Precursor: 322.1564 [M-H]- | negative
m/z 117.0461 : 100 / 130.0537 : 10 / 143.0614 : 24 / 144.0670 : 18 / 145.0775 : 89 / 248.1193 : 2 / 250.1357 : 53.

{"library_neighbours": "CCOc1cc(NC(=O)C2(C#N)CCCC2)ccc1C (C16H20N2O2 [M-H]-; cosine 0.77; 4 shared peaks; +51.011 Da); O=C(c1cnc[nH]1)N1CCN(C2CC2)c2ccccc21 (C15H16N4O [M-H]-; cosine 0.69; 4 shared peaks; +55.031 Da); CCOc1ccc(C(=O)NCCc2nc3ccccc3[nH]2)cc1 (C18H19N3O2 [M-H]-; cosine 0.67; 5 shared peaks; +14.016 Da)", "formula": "C19H21N3O2", "smiles": "CCn1c(C(C)NCc2cccc(C(=O)O)c2)nc2ccccc21", "name": "3-({[1-(1-ethyl-1H-1,3-benzodiazol-2-yl)ethyl]amino}methyl)benzoic acid", "instrument": "Bruker timsTOF Pro 2", "collision_energy": "40 eV", "ccs": "182.2"}
